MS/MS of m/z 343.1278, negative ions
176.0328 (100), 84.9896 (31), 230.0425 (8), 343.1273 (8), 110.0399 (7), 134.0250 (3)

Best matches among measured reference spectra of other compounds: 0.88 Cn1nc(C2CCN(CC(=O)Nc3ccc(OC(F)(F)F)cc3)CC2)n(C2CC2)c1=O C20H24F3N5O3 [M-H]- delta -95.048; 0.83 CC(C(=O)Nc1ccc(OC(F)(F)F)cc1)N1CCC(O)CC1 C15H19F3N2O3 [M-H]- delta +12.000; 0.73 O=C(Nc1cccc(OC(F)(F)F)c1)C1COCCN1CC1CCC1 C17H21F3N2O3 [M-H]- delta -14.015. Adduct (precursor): [M-H]-. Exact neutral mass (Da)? 344.1348. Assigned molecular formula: C16H19F3N2O3. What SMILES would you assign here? CC(C(=O)Nc1ccc(OC(F)(F)F)cc1)N1CC(O)C2(CC2)C1. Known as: 2-{7-hydroxy-5-azaspiro[2.4]heptan-5-yl}-N-[4-(trifluoromethoxy)phenyl]propanamide. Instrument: Bruker timsTOF Pro 2. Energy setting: 40 eV. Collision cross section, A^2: 188.1.
